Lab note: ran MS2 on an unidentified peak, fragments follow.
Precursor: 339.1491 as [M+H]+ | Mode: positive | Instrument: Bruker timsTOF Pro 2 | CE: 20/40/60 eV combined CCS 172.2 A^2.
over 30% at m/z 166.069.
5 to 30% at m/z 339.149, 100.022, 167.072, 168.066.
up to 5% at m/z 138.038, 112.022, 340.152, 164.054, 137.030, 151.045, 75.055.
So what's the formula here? C15H22N4O3S. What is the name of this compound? 2-acetamido-N-({[1-(4-methyl-1,3-thiazol-2-yl)cyclopentyl]carbamoyl}methyl)acetamide. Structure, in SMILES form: CC(=O)NCC(=O)NCC(=O)NC1(c2nc(C)cs2)CCCC1.
